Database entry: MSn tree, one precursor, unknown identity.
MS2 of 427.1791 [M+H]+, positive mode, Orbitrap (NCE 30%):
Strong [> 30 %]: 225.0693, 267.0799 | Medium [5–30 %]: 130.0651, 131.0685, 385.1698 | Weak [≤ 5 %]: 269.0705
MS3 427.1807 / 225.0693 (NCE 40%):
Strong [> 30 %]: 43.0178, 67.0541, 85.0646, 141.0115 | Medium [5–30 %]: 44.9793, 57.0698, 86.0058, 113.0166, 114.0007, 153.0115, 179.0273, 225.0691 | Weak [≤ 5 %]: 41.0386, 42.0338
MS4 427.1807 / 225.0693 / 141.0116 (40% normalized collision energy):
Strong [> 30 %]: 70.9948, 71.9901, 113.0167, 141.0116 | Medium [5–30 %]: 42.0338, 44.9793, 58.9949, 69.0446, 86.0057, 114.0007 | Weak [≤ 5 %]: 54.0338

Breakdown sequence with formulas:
C22H27N4O3S+, minus C12H14N2O gives C10H13N2O2S+, minus C5H8O gives C5H5N2OS+
{"formula": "C22H26N4O3S", "smiles": "CC(=O)N(CC1CCCO1)c1nc(C)c(C(=O)NCCc2c[nH]c3ccccc23)s1"}
